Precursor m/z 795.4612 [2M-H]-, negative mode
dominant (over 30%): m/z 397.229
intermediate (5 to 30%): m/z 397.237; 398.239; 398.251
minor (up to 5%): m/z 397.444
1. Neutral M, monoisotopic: 398.2352
2. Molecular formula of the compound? C19H34N4O3S
3. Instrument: Bruker timsTOF Pro 2
4. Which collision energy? 20 eV
5. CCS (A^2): 282.6
